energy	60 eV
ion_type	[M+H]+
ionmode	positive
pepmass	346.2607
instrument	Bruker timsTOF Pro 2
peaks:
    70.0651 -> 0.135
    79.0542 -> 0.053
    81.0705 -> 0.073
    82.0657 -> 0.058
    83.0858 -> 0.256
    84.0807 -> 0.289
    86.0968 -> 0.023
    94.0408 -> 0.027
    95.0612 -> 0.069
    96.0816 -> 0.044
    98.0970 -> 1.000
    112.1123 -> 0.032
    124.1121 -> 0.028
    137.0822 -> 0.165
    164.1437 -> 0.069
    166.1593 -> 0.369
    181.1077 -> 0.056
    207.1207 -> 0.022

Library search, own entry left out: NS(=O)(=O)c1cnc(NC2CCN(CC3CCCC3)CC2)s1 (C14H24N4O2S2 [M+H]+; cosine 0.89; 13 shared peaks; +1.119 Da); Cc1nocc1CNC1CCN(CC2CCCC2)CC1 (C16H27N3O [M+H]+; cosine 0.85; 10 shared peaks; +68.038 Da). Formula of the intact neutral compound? C19H31N5O. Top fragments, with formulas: 166.1593 C11H20N+; 98.0970 C6H12N+; 84.0807 C5H10N+. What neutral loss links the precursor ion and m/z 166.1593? C8H12N4O. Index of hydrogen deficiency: 7. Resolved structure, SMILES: n1ccc(NC2CCN(CC3CCCC3)CC2)nc1N1CCOCC1.
